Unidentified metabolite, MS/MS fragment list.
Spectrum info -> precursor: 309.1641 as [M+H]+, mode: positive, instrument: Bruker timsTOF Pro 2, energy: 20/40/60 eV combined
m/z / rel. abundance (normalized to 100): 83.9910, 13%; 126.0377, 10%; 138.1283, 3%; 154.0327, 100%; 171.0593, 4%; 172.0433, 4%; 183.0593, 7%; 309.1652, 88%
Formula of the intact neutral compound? C16H24N2O2S. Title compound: 4-(oxolan-2-yl)-1-[2-(propan-2-yl)-1,3-thiazole-4-carbonyl]piperidine. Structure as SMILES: CC(C)c1nc(C(=O)N2CCC(C3CCCO3)CC2)cs1.
